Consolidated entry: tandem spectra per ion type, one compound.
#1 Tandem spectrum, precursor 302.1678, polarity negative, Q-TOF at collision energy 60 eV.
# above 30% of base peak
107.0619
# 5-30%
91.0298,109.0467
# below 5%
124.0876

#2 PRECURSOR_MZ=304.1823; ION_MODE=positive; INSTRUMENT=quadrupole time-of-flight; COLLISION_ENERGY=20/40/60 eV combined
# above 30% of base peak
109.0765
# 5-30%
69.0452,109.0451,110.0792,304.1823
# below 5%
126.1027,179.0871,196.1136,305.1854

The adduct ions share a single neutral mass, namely 303.1751 from 302.1678 as [M-H]-, 303.1750 from 304.1823 as [M+H]+.
Chemical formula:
C17H22FN3O
Which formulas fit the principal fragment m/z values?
from the [M-H]- precursor, 109.0467 C7H6F-; 107.0619 C6H7N2-; 91.0298 C5H3N2-
Compound:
4-(3-fluorophenyl)-N-[2-(1H-imidazol-2-yl)propan-2-yl]-3-methylbutanamide
Enter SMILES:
CC(CC(=O)NC(C)(C)c1ncc[nH]1)Cc1cccc(F)c1
